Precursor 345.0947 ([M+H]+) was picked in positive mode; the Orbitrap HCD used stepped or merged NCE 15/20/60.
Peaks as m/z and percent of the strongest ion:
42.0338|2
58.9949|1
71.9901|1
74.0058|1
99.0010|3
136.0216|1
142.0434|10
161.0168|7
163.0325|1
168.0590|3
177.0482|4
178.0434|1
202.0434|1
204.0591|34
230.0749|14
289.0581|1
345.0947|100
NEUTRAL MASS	344.0878
PRECURSOR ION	C15H17N6S2+
FORMULA	C15H16N6S2
RDBE	11
SMILES	Cc1nnc(N2CCN(c3ccc(-c4cccs4)nn3)CC2)s1
